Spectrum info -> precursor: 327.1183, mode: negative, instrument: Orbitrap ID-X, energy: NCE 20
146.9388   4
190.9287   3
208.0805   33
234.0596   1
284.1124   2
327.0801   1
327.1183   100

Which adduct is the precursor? [M-H]-. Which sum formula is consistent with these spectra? C18H20N2O2S. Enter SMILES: c1ccc(NC(=O)C2CCc3sc(C(=O)N(C)C)cc3C2)cc1. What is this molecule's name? N2,N2-DIMETHYL-N5-PHENYL-4,5,6,7-TETRAHYDRO-1-BENZOTHIOPHENE-2,5-DICARBOXAMIDE.
